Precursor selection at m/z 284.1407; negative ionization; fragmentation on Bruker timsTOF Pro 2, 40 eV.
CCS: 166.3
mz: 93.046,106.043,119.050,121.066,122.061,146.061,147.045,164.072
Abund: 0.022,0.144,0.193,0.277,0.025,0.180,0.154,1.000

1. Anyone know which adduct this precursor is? [M-H]-
2. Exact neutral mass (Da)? 285.1477
3. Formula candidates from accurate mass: C7H21FN7O2P (+0.5 ppm), C16H19N3O2 (+0.9 ppm), C11H22F3N3S (-2.4 ppm); 22 CHNOPSFCl formulas within 10 ppm
4. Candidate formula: C16H19N3O2
5. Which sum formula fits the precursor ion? C16H18N3O2-
6. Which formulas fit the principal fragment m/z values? 164.072 C9H10NO2-; 147.045 C9H7O2-; 146.061 C9H8NO-; 121.066 C8H9O-; 119.050 C8H7O-
7. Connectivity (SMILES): Cc1nccnc1C(C)NC(=O)CCc1cccc(O)c1
